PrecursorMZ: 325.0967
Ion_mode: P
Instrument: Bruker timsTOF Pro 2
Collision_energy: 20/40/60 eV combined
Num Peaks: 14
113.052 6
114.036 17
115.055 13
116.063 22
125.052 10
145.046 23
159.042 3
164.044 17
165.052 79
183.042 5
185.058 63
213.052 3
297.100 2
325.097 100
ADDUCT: [M+H]+
FORMULA: C16H12F4N2O
SMILES: O=C(Nc1ccncc1F)C1(c2ccc(C(F)(F)F)cc2)CC1
